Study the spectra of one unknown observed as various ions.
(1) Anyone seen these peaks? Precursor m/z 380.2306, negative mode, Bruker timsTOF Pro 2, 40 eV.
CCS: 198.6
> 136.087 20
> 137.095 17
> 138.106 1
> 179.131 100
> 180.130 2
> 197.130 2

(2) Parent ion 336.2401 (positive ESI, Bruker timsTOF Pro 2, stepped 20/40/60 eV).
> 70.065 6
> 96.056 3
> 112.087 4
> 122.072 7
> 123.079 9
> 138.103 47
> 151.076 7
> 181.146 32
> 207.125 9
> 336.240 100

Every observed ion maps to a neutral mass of 335.2324 from 380.2306 as [M+HCOO]-, 335.2328 from 336.2401 as [M+H]+.
Formula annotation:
C17H29N5O2
Write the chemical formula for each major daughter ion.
from the [M+HCOO]- precursor, 179.131 C9H15N4-, 136.087 C7H10N3-
Give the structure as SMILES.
CC1CC(CNC(=O)N2CCn3c(C(C)C)nnc3C2C)CCO1
